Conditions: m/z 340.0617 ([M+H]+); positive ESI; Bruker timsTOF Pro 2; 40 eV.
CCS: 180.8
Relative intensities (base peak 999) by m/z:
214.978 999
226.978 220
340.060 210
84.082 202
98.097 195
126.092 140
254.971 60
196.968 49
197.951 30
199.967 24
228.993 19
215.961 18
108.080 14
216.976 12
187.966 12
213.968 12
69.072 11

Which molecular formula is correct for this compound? C15H15Cl2N3O2. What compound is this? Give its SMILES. O=C(Cn1cnc2c(Cl)cc(Cl)cc2c1=O)NC1CCCC1.
